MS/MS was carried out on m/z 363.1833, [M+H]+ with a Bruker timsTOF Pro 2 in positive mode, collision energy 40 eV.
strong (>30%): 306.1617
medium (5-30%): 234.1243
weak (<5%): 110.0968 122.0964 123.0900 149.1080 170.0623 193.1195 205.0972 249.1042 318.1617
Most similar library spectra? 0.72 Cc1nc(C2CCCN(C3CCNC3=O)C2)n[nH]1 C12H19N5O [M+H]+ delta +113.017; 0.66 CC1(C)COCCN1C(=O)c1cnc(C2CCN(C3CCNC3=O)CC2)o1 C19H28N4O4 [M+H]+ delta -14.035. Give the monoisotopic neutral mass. 362.1754. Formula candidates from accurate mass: C18H23FN4O3 (+1.7 ppm), C16H25F3N4S (+2.3 ppm), C14H22N10S (+2.9 ppm), C13H29F3N4S2 (-7.0 ppm), C11H28FN4O6P (+8.2 ppm); 63 CHNOPSFCl formulas within 10 ppm. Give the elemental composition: C18H23FN4O3. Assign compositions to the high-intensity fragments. 318.1617 C17H21FN3O2+; 306.1617 C16H21FN3O2+; 249.1042 C13H14FN2O2+. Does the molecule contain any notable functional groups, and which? amide; lactam; tertiary amine; piperidine. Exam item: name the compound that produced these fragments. 3-{4-[5-(5-fluoro-1,2,3,6-tetrahydropyridine-1-carbonyl)-1,3-oxazol-2-yl]piperidin-1-yl}pyrrolidin-2-one. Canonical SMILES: O=C1NCCC1N1CCC(c2ncc(C(=O)N3CCC=C(F)C3)o2)CC1.
